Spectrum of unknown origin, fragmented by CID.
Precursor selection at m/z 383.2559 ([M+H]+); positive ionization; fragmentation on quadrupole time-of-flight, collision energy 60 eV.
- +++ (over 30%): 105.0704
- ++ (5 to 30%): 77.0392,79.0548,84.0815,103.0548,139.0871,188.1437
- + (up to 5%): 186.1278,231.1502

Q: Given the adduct [M+H]+, what is the neutral mass? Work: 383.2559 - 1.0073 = 382.2486 Da.
The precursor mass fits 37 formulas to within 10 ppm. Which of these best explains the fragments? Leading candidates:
C21H30N6O +1.3 ppm, 100%
C18H31FN6O2 -1.6 ppm, 100%
C19H35N4O2P -3.0 ppm, 100%
Tie-break: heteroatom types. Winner C21H30N6O (+1.3 ppm, RDBE 10); runner-up C18H31FN6O2 needs more element kinds.
Explaining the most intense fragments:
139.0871 C7H11N2O+, loss of C14H20N4
105.0704 C8H9+, loss of C13H22N6O
103.0548 C8H7+, loss of C13H24N6O
79.0548 C6H7+, loss of C15H24N6O
77.0392 C6H5+, loss of C15H26N6O; phenyl
Bond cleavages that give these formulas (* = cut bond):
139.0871 *CN1CCC(NC(*)=O)CC1
105.0704 *CCc1ccccc1
103.0548 *CCc1ccccc1
79.0548 *c1ccccc1
With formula C21H30N6O, the structure that explains the spectrum is O=C(NC1CCN(CCc2ccccc2)CC1)N1CCCC(n2cncn2)C1.
